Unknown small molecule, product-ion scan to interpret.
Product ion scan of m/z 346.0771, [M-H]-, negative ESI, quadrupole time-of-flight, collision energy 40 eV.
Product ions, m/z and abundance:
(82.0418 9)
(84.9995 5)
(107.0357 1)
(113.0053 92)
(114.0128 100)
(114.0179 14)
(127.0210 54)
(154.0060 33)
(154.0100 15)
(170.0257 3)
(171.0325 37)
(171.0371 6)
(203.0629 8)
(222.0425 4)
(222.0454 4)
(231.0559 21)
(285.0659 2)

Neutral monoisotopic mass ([M-H]-): 346.0771 + 1.0073 = 347.0844 Da
formula_candidates=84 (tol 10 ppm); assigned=C15H14FN5O2S; error=-2.4 ppm; rdbe=11
Fragment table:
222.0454 C8H8N5OS-, loss of C7H5FO
114.0128 C3H4N3S-, loss of C12H9FN2O2
84.9995 C3H3NS-, loss of C12H10FN4O2
Substructure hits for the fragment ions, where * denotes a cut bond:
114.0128 *Sc1nnc(C)n1*
Compound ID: 2-[3-({[5-(3-fluorophenyl)-1,3-oxazol-2-yl]methyl}sulfanyl)-5-methyl-4H-1,2,4-triazol-4-yl]acetamide; molecular formula C15H14FN5O2S; SMILES c1(SCc2ncc(-c3cccc(F)c3)o2)nnc(C)n1CC(N)=O
